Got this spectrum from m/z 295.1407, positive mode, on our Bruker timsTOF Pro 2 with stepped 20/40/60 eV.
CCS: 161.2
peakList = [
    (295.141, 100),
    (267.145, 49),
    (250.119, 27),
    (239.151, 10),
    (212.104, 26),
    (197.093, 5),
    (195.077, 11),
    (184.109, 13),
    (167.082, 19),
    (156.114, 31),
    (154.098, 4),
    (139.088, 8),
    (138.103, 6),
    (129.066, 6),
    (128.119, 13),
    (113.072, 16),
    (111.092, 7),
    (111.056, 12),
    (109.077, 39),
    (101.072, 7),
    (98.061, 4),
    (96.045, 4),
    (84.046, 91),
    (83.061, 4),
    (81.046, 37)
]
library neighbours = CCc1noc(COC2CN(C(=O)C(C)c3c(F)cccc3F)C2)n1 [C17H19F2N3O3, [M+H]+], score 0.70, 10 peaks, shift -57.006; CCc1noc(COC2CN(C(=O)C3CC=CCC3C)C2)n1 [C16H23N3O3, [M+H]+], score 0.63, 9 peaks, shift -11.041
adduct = [M+H]+
candidate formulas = C13H18N4O4 (+2.1 ppm), C16H17F3N2 (-3.3 ppm), C14H19FN4S (+6.7 ppm); 22 CHNOPSFCl formulas within 10 ppm
formula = C13H18N4O4
neutral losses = CO (carbon monoxide) to 267.145; CH3NO (formamide (or NH3 + CO)) to 250.119
smiles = CCc1noc(COC2CN(C(=O)C3CCC(=O)N3)C2)n1
